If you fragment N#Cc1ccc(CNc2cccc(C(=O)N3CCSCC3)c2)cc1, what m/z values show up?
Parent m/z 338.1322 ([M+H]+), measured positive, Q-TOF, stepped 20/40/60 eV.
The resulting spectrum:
+++ above 30% of base peak: m/z 116.0497 [C8H6N+] 235.0882 [C15H11N2O+]
++ 5-30%: m/z 190.0661 [C14H8N+] 192.0690 [C13H8N2+] 207.0926 [C14H11N2+]
+ below 5%: m/z 338.1330 [C19H20N3OS+]
